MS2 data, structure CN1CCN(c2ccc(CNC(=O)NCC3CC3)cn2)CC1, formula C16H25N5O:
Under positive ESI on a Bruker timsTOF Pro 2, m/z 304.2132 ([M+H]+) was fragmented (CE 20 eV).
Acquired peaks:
[135.0918, 3]
[176.0822, 13]
[178.1346, 76]
[190.1344, 100]
[233.1410, 5]
[247.1554, 47]
[248.1629, 3]
[304.2133, 77]
